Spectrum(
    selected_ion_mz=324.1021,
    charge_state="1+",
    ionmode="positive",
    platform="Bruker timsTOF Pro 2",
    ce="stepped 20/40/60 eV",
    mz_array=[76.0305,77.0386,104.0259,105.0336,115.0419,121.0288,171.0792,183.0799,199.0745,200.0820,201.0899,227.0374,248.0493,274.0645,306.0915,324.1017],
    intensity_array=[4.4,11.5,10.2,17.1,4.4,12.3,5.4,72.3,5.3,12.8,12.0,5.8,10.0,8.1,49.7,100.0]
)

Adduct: [M+H]+
Formula: C14H17N3O4S
Fragments: 306.0915 C14H16N3O3S+; 274.0645 C13H12N3O2S+; 248.0493 C11H10N3O2S+; 227.0374 C10H11O4S+; 200.0820 C11H10N3O+; 105.0336 C7H5O+; 104.0259 C5H2N3+; 77.0386 C6H5+
Smiles: COCCS(=O)(=O)c1ccc(C(=O)Nc2cc(C)n[nH]2)cc1
